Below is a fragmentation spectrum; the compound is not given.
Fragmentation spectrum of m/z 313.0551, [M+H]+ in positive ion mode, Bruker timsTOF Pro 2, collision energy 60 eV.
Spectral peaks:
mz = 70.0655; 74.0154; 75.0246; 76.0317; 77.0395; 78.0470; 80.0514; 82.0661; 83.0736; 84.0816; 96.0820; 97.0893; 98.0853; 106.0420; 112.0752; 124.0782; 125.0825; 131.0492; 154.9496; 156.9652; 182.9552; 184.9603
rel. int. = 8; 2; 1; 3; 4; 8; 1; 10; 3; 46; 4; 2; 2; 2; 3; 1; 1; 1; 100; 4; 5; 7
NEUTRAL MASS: 312.0473
FORMULA: C13H17BrN2O2
SMILES: C(Oc1cccc(Br)c1)C(=O)N1CCCC1CN
